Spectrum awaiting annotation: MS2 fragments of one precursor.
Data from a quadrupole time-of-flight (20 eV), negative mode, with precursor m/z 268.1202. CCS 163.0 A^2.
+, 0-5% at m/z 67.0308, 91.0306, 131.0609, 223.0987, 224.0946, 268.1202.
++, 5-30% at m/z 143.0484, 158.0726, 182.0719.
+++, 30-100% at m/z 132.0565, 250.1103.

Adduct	[M-H]-
Formula	C14H15N5O
Smiles	Cc1nc(NC2CC(O)C2n2cccn2)ccc1C#N
